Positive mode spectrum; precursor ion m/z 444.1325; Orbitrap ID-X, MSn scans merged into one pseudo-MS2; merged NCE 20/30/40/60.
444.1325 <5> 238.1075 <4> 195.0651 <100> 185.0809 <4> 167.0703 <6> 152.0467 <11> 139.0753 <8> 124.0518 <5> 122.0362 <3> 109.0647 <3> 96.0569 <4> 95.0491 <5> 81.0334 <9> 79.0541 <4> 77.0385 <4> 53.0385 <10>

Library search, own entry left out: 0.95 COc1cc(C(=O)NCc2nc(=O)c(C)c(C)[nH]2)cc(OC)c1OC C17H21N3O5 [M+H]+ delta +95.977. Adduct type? [M+H]+. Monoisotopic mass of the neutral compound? 443.1248. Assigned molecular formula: C22H22ClN3O5. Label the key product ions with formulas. 238.1075 C12H16NO4+, 195.0651 C10H11O4+, 167.0703 C9H11O3+, 139.0753 C8H11O2+, 109.0647 C7H9O+, 79.0541 C6H7+, 77.0385 C6H5+. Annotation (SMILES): COc1cc(C(=O)NCCn2nc(-c3ccc(Cl)cc3)ccc2=O)cc(OC)c1OC.
